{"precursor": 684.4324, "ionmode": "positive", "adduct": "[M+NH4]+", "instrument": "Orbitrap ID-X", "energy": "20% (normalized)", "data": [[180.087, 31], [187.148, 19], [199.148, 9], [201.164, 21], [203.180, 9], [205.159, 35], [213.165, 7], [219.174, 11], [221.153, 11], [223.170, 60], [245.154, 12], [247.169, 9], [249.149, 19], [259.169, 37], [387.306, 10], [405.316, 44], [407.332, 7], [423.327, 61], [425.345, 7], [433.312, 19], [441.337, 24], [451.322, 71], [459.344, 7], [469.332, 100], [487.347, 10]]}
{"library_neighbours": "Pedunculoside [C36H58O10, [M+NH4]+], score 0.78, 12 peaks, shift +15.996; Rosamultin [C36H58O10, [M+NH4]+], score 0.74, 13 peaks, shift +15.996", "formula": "C36H58O11", "precursor_ion": "C36H62NO11+", "class": "Lipids and lipid-like molecules > Prenol lipids > Triterpenoids", "groups": "ester, alcohol, glycoside", "smiles": "CC1(C)CCC2(C(=O)OC3OC(CO)C(O)C(O)C3O)CCC3(C)C(=CCC4C5(C)CC(O)C(O)C(C)(C)C5C(O)CC43C)C2C1O"}
